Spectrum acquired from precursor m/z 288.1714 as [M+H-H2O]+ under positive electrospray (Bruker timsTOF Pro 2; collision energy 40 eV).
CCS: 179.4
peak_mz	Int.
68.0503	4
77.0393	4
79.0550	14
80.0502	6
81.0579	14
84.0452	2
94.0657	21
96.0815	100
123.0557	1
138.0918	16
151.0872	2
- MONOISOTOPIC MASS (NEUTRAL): 305.1739
- Formula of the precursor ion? C16H22N3O2+
- What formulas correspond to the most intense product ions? 138.0918 C8H12NO+, 96.0815 C6H10N+, 94.0657 C6H8N+, 81.0579 C5H7N+, 80.0502 C5H6N+, 79.0550 C6H7+, 77.0393 C6H5+, 68.0503 C4H6N+
- Annotation, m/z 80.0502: C5H6N+
- Which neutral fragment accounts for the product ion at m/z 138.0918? C8H10N2O
- Any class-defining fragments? 77.0393 = phenyl
- what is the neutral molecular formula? C16H23N3O3
- Ring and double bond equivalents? 7
- Please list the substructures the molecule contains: alcohol, tertiary amine, benzene ring, piperazine
- Connectivity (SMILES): O=c1oc2ccccc2n1CCCN1CCN(CCO)CC1
- What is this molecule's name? 3-{3-[4-(2-hydroxyethyl)piperazin-1-yl]propyl}-2,3-dihydro-1,3-benzoxazol-2-one
